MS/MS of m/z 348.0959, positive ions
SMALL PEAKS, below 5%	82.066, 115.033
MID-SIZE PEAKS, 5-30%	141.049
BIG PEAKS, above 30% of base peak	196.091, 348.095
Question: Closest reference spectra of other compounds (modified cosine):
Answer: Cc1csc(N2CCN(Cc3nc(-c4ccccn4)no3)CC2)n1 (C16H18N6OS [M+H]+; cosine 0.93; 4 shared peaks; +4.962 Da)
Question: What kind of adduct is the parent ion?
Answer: [M+H]+
Question: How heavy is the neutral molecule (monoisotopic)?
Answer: 347.0875
Question: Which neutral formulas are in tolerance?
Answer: C9H14ClF4N7O (+0.5 ppm), C16H23Cl2NOS (+2.5 ppm), C15H17N5OS2 (+3.4 ppm), C20H11F2N3O (+4.6 ppm); 91 CHNOPSFCl formulas within 10 ppm
Question: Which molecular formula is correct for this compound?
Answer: C15H17N5OS2
Question: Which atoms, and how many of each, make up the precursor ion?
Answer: C15H18N5OS2+
Question: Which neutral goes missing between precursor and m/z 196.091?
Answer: C6H4N2OS
Question: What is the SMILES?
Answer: Cc1csc(N2CCN(Cc3nc(-c4ccsc4)no3)CC2)n1
Question: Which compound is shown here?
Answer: 1-(4-methyl-1,3-thiazol-2-yl)-4-{[3-(thiophen-3-yl)-1,2,4-oxadiazol-5-yl]methyl}piperazine
Question: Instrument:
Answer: Bruker timsTOF Pro 2
Question: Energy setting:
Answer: 20 eV
Question: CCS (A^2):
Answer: 182.1
